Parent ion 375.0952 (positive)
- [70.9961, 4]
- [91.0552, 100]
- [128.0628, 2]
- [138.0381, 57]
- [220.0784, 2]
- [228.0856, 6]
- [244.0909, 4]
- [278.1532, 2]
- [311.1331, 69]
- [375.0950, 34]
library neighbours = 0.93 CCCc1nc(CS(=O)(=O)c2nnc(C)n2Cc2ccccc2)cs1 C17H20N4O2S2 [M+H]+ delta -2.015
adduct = [M+H]+
formula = C17H18N4O2S2
precursor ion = C17H19N4O2S2+
fragments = 138.0381 C7H8NS+; 91.0552 C7H7+
diagnostic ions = 91.0552 = benzyl/tropylium
rdbe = 11
groups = sulfone; benzene ring; thiazole
smiles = Cc1nnc(S(=O)(=O)Cc2csc(C3CC3)n2)n1Cc1ccccc1
instrument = Bruker timsTOF Pro 2
collision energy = stepped 20/40/60 eV
ccs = 183.9
